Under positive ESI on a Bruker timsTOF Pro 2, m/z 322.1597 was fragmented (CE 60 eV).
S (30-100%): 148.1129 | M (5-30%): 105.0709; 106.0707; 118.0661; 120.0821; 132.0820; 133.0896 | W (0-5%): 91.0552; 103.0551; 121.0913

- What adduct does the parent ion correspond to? [M+H]+
- So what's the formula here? C16H23N3O2S
- Assigned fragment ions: 148.1129 C10H14N+, 120.0821 C8H10N+, 118.0661 C8H8N+, 105.0709 C8H9+
- Which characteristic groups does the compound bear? aniline nitrogen; sulfonamide; benzene ring; imidazole
- Which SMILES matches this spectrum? Cc1ccc(C)c(N(C(C)C)S(=O)(=O)c2cn(C)c(C)n2)c1
